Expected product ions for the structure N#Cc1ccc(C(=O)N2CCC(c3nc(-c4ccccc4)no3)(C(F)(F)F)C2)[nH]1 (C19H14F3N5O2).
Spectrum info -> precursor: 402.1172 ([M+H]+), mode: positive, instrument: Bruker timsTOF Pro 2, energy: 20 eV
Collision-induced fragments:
over 30%: m/z 284.1012; 402.1173; 166.0480
5 to 30%: m/z 284.0645; 264.0950; 310.0800; 145.0403
up to 5%: m/z 119.0242; 244.0887; 131.0607
